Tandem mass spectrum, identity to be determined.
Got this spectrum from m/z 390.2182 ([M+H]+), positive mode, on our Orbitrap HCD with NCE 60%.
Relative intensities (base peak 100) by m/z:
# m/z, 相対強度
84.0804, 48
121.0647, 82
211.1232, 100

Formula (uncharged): C24H27N3O2
What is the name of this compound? R-IMPP
SMILES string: COc1ccc(CCC(=O)N(c2nccc3ccccc23)C2CCCNC2)cc1
